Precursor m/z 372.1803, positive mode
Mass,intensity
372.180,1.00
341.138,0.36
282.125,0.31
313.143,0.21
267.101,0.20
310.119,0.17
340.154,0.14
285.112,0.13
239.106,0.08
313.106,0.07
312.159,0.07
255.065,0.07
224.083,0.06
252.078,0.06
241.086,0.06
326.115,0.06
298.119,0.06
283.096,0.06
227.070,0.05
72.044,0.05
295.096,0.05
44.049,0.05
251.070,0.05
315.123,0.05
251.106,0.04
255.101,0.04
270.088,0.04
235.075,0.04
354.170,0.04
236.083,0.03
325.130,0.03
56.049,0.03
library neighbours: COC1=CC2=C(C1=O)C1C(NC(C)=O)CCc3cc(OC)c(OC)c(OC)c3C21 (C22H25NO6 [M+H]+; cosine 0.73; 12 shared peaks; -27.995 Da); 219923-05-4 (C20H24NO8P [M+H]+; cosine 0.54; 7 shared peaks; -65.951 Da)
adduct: [M+H]+
formula: C21H25NO5
fragments: 341.138 C20H21O5+, 340.154 C20H22NO4+, 313.143 C19H21O4+, 310.119 C19H18O4+, 285.112 C17H17O4+, 282.125 C18H18O3+, 267.101 C17H15O3+, 239.106 C16H15O2+
np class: Alkaloids > Tyrosine alkaloids
name: Demecolcine
smiles: CNC1CCc2cc(OC)c(OC)c(OC)c2-c2ccc(OC)c(=O)cc21
instrument: Orbitrap ID-X
collision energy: merged NCE 20/30/60
